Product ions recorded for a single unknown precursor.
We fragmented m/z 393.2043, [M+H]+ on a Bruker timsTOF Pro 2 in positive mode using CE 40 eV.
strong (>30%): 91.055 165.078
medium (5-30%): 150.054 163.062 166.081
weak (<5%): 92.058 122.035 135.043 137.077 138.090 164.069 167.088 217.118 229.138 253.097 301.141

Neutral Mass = 392.1961
Precursor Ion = C21H25N6O2+
Formula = C21H24N6O2
Groups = amide; aniline nitrogen; benzene ring; pyrazole; pyrimidine
Smiles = CN(C)c1ncc(NC(=O)C2CCOC2c2cnn(Cc3ccccc3)c2)cn1
